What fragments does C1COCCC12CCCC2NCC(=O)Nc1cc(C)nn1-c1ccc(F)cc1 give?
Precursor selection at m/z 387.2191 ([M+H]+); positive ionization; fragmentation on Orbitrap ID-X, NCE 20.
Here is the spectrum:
- dominant (over 30%): 387.2192 249.1145 192.0930
- intermediate (5 to 30%): 137.0833 95.0851 168.1380 165.1021 139.1114 223.1190 121.1009
